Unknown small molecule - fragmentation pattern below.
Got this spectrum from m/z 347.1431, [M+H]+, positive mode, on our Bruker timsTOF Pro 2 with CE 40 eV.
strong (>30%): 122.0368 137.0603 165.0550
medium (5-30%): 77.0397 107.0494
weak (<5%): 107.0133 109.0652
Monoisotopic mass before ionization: 346.1351. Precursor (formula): C18H23N2O3S+. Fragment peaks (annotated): 165.0550 C9H9O3+, 137.0603 C8H9O2+, 122.0368 C7H6O2+, 107.0494 C7H7O+, 77.0397 C6H5+. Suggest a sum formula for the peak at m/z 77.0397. C6H5+. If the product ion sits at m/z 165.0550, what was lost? C9H14N2S. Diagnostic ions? 77.0397 = phenyl. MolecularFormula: C18H22N2O3S. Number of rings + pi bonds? 9. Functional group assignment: amide; methoxy; benzene ring; piperidine; thiazole. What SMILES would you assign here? c1sc(C2CCN(C(=O)c3cc(OC)cc(OC)c3)CC2)nc1C.
